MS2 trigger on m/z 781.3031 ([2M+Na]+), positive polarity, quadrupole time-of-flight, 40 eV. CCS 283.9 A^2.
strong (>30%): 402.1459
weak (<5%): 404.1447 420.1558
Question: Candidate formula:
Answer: C18H25N3O4S
Question: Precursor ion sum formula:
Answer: C36H50N6NaO8S2+
Question: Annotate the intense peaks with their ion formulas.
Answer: 402.1459 C18H25N3NaO4S+
